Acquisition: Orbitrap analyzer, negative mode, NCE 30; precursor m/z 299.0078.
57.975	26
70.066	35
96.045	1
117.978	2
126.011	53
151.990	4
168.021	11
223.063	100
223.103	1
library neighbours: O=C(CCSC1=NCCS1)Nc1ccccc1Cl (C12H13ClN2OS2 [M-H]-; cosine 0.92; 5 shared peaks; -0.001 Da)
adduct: [M-H]-
formula: C12H13ClN2OS2
fragments: 168.021 C8H7ClNO-, 151.990 C7H3ClNO-, 126.011 C6H5ClN-, 57.975 CNS-
name: N-(4-chlorophenyl)-3-(4,5-dihydro-1,3-thiazol-2-ylsulfanyl)propanamide
smiles: O=C(CCSC1=NCCS1)Nc1ccc(Cl)cc1
